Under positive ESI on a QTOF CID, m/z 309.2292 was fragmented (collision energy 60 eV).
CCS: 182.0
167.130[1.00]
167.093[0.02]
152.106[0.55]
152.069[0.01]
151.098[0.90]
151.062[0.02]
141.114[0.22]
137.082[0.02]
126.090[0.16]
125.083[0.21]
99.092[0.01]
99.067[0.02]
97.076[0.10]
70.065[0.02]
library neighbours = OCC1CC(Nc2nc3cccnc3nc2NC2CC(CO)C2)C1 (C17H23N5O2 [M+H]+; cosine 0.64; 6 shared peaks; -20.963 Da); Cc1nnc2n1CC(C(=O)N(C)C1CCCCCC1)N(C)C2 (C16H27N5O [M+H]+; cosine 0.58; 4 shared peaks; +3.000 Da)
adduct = [M+H]+
formula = C16H28N4O2
fragments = 167.130 C8H15N4+, 152.106 C9H14NO+, 151.098 C7H11N4+, 141.114 C6H13N4+, 125.083 C5H9N4+
smiles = CC(OC1CCCCCC1)C(=O)Nc1nc(C(C)C)nn1C
